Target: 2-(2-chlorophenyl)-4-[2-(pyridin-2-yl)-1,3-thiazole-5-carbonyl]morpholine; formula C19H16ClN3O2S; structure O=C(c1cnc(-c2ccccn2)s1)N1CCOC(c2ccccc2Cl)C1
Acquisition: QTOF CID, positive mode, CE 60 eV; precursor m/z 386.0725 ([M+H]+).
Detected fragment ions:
mz = [70.029, 78.034, 105.045, 122.006, 125.015, 134.006, 135.014, 137.016, 160.035, 161.017, 163.033, 164.028, 189.012]
y = [5, 11, 39, 16, 5, 5, 5, 3, 3, 100, 13, 3, 12]
annotation = ["C3H4NO+", "C5H4N+", "", "", "C7H6Cl+", "", "", "C8H6Cl+", "", "C8H5N2S+", "C8H7N2S+", "", "C9H5N2OS+"]
